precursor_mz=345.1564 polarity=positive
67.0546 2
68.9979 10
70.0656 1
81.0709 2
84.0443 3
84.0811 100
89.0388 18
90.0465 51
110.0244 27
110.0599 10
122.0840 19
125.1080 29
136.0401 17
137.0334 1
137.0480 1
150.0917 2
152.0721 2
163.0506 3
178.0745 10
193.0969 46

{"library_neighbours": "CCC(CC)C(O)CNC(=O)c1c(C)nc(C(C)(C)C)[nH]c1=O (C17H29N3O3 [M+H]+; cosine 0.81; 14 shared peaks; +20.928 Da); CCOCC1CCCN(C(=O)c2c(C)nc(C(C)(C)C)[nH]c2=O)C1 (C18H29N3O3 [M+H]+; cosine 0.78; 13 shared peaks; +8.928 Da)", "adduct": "[M+H]+", "candidate_formulas": "C17H20N4O4 (+1.9 ppm), C16H25ClN2O4 (-3.4 ppm), C13H28O8S (-4.0 ppm); 61 CHNOPSFCl formulas within 10 ppm", "formula": "C17H20N4O4", "fragments": "193.0969 C10H13N2O2+, 125.1080 C7H13N2+, 90.0465 C7H6+", "smiles": "Cc1nc(C(C)(C)C)[nH]c(=O)c1C(=O)NCc1cccc([N+](=O)[O-])c1", "instrument": "Bruker timsTOF Pro 2", "collision_energy": "60 eV", "ccs": "190.0"}
